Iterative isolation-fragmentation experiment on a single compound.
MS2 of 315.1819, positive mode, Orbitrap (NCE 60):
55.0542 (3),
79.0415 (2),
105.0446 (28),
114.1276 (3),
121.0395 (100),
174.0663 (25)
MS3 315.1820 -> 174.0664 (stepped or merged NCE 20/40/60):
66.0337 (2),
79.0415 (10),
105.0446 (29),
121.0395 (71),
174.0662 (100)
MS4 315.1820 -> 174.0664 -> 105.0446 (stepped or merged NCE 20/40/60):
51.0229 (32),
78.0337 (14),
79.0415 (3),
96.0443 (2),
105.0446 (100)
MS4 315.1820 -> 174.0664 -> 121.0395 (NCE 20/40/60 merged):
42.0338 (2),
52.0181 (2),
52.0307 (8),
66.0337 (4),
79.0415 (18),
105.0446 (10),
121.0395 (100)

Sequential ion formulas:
C17H23N4O2+ -(C8H15NO)-> C9H8N3O+ -(C3H3N)-> C6H5N2O+
Adduct: [M+H]+
Formula: C17H22N4O2
Smiles: CC1(C)CCN(C(=O)CCc2nc(-c3ccncc3)no2)CC1
